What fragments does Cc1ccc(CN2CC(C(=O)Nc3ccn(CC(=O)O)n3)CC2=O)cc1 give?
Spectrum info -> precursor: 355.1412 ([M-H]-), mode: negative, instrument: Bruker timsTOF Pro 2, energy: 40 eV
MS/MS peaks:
96.0580:5[C4H6N3-] 98.0244:100[C4H4NO2-] 110.0243:3[C5H4NO2-] 134.0708:3[C7H8N3-] 177.0556:2 178.0603:27[C8H8N3O2-] 202.0857:3[C12H12NO2-] 205.0720:3[C9H9N4O2-] 207.0893:40[C9H11N4O2-] 213.1022:3[C13H13N2O-] 214.0878:8[C13H12NO2-] 231.1146:45[C13H15N2O2-]
CCS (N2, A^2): 183.1
